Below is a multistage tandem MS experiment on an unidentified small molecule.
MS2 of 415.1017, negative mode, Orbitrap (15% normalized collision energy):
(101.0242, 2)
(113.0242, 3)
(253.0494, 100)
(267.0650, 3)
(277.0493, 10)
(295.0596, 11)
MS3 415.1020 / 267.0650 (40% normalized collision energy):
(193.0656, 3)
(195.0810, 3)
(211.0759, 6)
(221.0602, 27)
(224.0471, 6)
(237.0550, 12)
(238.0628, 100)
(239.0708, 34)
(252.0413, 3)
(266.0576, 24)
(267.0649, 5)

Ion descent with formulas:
C21H19O9-, minus C5H8O5 gives C16H11O4-
Adduct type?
[M-H]-
Q: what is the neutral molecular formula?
C21H20O9
Class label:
Anthracenes / Anthraquinones
Putative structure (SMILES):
Cc1cc(OC2OC(CO)C(O)C(O)C2O)c2c(c1)C(=O)c1cccc(O)c1C2=O
Known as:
Chrysophanein
